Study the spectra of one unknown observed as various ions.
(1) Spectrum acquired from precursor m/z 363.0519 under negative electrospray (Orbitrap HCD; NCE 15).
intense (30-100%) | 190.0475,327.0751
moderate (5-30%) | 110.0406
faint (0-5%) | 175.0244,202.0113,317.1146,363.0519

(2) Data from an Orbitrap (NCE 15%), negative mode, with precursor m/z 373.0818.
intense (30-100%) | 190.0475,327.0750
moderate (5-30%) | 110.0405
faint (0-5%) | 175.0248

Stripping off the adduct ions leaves 328.0825 from 363.0519 as [M+Cl]-, 328.0836 from 373.0818 as [M+HCOO]-.
FORMULA: C15H12F4N2O2
FRAGMENTS: from the [M+Cl]- precursor, 327.0751 C15H11F4N2O2-, 110.0406 C6H5FN-
SMILES: FC(F)(F)c1ccc(OC)c(NC(=O)Nc2ccccc2F)c1
